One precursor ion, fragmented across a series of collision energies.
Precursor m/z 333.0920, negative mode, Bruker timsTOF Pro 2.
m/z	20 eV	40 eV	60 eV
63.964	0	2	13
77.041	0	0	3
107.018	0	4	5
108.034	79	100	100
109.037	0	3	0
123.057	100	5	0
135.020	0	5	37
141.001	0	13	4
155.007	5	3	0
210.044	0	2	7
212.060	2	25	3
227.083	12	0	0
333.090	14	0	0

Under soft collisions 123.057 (C6H7N2O-) leads; under hard collisions 108.034 (C5H4N2O-) leads.
{"adduct": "[M-H]-", "formula": "C16H18N2O4S", "smiles": "COc1ccc(NC(=O)c2ccccc2S(=O)(=O)C(C)C)cn1"}
